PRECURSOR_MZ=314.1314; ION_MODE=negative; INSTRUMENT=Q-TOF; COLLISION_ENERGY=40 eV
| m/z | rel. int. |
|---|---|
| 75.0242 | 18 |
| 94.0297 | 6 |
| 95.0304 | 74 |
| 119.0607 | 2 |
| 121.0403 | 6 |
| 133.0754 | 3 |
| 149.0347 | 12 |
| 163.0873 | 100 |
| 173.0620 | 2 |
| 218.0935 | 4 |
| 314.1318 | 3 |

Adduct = [M-H]-
Formula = C17H18FN3O2
Smiles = O=C(NCc1ccnc(N2CCOCC2)c1)c1cccc(F)c1
